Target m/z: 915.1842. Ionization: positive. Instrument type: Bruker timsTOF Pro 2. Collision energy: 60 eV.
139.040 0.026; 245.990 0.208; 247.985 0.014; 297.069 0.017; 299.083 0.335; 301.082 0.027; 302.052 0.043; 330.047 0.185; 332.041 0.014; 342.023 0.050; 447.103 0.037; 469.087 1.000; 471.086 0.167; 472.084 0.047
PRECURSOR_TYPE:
[2M+Na]+
Neutral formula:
C21H22N2O5S2
Q: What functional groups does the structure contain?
ester; methoxy; thioether; furan; thiophene; pyrimidine
Which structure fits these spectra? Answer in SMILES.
COC(=O)c1ccc(CSc2nc3sc4c(c3c(=O)n2CC2CCCO2)CCC4)o1
